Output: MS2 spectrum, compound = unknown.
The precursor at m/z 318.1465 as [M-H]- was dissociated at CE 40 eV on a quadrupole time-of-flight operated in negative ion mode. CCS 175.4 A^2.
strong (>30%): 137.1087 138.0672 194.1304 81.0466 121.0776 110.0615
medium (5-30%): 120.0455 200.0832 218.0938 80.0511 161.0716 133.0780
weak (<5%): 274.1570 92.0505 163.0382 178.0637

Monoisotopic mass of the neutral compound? 319.1532
Elemental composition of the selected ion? C16H20N3O4-
Determine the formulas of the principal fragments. 194.1304 C10H16N3O-, 138.0672 C6H8N3O-, 137.1087 C8H13N2-
Deduce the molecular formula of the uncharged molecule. C16H21N3O4
Best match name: 5-{[1-(1-tert-butyl-5-methyl-1H-pyrazol-3-yl)-N-methylformamido]methyl}furan-2-carboxylic acid
Please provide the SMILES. Cc1cc(C(=O)N(C)Cc2ccc(C(=O)O)o2)nn1C(C)(C)C
